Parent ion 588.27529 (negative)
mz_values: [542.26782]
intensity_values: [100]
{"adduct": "[M+HCOO]-", "formula": "C27H35F2N7O3", "neutral_losses": "CH2O2 (formic acid from the adduct) to 542.26782", "smiles": "COc1cc(C(=O)NC2CCN(C)CC2)ccc1Nc1ncc2c(n1)N(C1CCCC1)CC(F)(F)C(=O)N2C", "instrument": "Orbitrap ID-X", "collision_energy": "20% (normalized)"}
